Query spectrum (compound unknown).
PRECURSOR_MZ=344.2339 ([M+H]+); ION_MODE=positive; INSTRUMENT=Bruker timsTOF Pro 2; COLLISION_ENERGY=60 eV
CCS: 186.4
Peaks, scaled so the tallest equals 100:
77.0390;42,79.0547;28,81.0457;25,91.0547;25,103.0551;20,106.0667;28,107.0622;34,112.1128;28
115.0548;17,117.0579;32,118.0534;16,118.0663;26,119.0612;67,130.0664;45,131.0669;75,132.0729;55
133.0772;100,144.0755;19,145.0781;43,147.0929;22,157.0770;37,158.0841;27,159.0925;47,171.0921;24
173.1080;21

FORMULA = C20H29N3O2
SMILES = COCCn1nccc1C12CCC(C1)C2C(=O)N1CCC2(CC1)CC2
